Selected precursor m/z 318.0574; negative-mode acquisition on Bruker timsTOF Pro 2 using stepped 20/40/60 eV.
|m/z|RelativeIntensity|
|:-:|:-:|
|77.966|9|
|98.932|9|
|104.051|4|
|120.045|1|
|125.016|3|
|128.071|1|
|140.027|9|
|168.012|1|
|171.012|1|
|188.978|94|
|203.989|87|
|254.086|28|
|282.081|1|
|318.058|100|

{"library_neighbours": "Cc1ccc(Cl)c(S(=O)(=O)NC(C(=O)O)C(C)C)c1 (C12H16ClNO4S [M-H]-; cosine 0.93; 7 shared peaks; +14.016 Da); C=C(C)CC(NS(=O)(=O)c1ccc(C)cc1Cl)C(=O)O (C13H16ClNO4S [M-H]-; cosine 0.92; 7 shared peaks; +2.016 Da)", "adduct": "[M-H]-", "formula": "C13H18ClNO4S", "precursor_ion": "C13H17ClNO4S-", "smiles": "Cc1cccc(S(=O)(=O)NC(CC(C)C)C(=O)O)c1Cl", "name": "(2S)-2-(2-chloro-3-methylbenzenesulfonamido)-4-methylpentanoic acid"}
